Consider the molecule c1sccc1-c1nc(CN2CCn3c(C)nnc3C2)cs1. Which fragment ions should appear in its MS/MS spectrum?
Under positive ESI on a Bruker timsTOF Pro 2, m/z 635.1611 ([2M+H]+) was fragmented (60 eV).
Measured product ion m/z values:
137.0829 31 C6H9N4+
138.0908 100 C6H10N4+
179.9944 68 C8H6NS2+
182.0102 11 C8H8NS2+
235.0357 8 C11H11N2S2+
275.0426 4 C12H11N4S2+
318.0841 65 C14H16N5S2+
